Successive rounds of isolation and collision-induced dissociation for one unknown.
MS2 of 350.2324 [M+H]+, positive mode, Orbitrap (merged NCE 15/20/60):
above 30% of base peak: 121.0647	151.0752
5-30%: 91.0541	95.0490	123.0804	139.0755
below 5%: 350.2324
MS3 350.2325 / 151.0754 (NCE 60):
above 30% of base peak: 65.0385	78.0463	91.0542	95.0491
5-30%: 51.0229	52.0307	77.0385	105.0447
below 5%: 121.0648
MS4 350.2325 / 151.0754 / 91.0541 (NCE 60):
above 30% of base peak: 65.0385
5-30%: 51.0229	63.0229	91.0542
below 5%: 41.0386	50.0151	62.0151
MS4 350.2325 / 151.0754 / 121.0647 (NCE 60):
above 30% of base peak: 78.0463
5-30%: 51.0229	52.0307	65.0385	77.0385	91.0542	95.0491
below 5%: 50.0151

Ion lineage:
C20H32NO4+, minus C11H21NO2 gives C9H11O2+, minus C2H4O2 gives C7H7+
C20H32NO4+, minus C11H21NO2 gives C9H11O2+, minus CH2O gives C8H9O+
1. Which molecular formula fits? C20H31NO4
2. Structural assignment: COc1ccc(OC)c(CN(CCO)C(=O)CC2CCCCCC2)c1
